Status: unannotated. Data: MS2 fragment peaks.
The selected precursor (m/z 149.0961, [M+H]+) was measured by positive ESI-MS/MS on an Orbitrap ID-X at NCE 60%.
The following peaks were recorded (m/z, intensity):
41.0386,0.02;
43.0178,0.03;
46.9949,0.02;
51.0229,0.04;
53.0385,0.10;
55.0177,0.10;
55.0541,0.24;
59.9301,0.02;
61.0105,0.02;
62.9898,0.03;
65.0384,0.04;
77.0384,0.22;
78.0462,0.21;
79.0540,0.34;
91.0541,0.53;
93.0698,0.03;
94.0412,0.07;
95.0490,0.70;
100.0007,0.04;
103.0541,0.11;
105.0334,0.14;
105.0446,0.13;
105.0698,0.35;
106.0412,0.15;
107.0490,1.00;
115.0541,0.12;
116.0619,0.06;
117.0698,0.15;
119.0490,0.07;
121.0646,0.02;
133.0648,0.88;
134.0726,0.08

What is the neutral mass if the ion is [M+H]+? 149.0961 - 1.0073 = 148.0888 Da.
Got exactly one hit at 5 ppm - C10H12O, +0.1 ppm error, RDBE 5.
Proposed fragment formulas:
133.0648 C9H9O+, loss of CH4
107.0490 C7H7O+, loss of propene (C3H6)
105.0698 C8H9+, loss of C2H4O
91.0541 C7H7+, loss of C3H6O
79.0540 C6H7+, loss of C4H6O
78.0462 C6H6+, loss of C4H7O
77.0384 C6H5+, loss of C4H8O
Candidate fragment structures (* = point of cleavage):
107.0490 *c1cccc(=O)cc1
Compound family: Hydrocarbon derivatives > Tropones
Hit: Nezukone, C10H12O, c1cc(=O)cccc1C(C)C
